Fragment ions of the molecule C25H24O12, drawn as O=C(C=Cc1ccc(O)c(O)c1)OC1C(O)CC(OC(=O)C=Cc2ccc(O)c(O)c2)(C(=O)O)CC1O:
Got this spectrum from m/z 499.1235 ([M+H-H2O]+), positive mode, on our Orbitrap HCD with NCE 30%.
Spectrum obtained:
strong (>30%): 163.0384
medium (5-30%): 323.0475 319.0807 149.1319
